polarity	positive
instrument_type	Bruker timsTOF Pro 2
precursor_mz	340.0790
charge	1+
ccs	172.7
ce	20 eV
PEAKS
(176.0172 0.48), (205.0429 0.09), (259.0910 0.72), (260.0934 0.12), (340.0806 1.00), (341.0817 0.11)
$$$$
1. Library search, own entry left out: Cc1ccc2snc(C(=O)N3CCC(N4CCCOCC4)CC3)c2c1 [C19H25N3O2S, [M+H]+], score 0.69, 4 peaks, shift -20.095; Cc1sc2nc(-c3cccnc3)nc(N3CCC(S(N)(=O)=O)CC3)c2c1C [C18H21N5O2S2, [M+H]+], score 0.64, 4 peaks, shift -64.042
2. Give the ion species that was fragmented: [M+H]+
3. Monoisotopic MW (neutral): 339.0711
4. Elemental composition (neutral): C14H17N3O3S2
5. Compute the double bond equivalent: 8
6. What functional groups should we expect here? amide, sulfonamide, benzene ring, piperidine
7. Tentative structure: Cc1ccc2snc(C(=O)N3CCCC(S(N)(=O)=O)C3)c2c1
